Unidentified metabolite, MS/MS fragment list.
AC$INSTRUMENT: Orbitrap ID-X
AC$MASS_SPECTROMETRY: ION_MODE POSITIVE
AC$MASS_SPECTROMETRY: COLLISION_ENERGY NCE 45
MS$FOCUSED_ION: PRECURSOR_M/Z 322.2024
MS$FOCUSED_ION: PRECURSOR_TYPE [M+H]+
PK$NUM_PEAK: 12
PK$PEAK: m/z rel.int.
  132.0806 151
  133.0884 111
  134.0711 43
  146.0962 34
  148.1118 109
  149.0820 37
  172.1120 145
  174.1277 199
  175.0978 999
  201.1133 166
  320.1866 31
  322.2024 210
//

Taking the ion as [M+H]+, the neutral mass is 322.2024 - 1.0073 = 321.1951 Da.
At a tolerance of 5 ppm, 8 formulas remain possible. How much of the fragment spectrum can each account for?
C11H24F5N5 -0.2 ppm, 2%
C19H23N5 -0.7 ppm, 100%
C18H27NO4 +3.5 ppm, 37%
C16H24FN5O -4.3 ppm, 98%
Tie-break: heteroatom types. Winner C19H23N5 (-0.7 ppm, RDBE 11); runner-up C16H24FN5O needs more element kinds.
Proposed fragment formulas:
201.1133 C11H13N4+, loss of C8H11N
175.0978 C9H11N4+, loss of C10H13N
174.1277 C12H16N+, loss of C7H8N4
172.1120 C12H14N+, loss of C7H10N4
148.1118 C10H14N+, loss of C9H10N4
133.0884 C9H11N+, loss of C10H13N4
132.0806 C9H10N+, loss of C10H14N4
Possible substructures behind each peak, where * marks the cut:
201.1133 *CCN(CC*)c1nc2cccnc2n1C
174.1277 *CCN(CC*)c1cccc(C)c1C
172.1120 *CCN(CC*)c1cccc(C)c1C
Correct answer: Cc1cccc(N2CCN(c3nc4cccnc4n3C)CC2)c1C with formula C19H23N5
